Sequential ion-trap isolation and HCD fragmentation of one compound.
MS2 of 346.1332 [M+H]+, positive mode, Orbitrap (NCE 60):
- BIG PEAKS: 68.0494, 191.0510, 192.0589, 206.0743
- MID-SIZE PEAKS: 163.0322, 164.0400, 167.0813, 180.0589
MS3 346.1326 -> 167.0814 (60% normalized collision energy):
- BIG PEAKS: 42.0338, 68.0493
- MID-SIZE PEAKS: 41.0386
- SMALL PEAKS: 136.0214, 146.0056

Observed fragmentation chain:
C16H20N5O2S+ -(C8H9N3S)-> C8H11N2O2+
What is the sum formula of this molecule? C16H19N5O2S
Q: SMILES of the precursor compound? CCc1cc2c(N3CCN4C(=O)N(CC)C(=O)C4C3)ncnc2s1
